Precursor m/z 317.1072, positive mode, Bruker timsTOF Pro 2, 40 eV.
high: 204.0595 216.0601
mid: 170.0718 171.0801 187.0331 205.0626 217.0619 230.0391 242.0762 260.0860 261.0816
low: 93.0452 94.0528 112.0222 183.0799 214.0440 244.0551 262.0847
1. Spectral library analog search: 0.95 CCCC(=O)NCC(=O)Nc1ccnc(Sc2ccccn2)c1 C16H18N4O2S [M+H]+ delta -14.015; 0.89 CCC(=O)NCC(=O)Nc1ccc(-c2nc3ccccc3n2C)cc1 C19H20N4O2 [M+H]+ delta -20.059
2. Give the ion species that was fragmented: [M+H]+
3. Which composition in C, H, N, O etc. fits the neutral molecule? C15H16N4O2S
4. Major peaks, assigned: 261.0816 C12H13N4OS+; 230.0391 C11H8N3OS+; 216.0601 C11H10N3S+; 204.0595 C10H10N3S+; 187.0331 C10H7N2S+
5. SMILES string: CCC(=O)NCC(=O)Nc1ccnc(Sc2ccccn2)c1
